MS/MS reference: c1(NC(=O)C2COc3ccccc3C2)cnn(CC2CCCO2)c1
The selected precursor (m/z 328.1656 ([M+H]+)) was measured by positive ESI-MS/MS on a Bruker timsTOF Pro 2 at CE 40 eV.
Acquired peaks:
67.0547 / 11, 84.0560 / 32, 85.0651 / 32, 96.0561 / 9, 105.0703 / 54, 133.0655 / 100, 168.1135 / 41, 222.1245 / 9, 244.1086 / 10, 256.1080 / 15, 328.1665 / 18
Ion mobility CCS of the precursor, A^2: 183.7
